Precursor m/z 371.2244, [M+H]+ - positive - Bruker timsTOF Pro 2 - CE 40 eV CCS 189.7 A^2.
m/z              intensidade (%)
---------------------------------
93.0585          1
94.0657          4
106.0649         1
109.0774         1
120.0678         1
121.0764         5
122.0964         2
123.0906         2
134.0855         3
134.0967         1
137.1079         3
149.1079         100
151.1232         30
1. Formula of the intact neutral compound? C21H27FN4O
2. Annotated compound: 1-({6-[ethyl(methyl)amino]pyridin-3-yl}methyl)-N-(4-fluorophenyl)piperidine-4-carboxamide
3. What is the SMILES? CCN(C)c1ccc(CN2CCC(C(=O)Nc3ccc(F)cc3)CC2)cn1
